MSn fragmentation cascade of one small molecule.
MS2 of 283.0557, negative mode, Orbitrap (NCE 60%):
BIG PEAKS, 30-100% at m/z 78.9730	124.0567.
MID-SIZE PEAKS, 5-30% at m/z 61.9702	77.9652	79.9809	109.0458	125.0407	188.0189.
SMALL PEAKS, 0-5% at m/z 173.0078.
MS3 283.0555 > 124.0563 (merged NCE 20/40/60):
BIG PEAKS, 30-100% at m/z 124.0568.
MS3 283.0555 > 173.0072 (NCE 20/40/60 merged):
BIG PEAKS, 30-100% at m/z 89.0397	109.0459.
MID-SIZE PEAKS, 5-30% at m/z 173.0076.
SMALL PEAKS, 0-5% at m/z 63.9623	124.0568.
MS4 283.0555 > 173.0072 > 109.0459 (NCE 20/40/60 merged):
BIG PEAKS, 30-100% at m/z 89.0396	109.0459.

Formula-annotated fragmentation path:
C12H12FN2O3S- -(C5H6N2O)-> C7H6FO2S- -(O2S)-> C7H6F-
Ionization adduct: [M-H]-. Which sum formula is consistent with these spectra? C12H13FN2O3S. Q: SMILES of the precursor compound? O=S(=O)(NCCc1cnoc1)c1cccc(F)c1C.
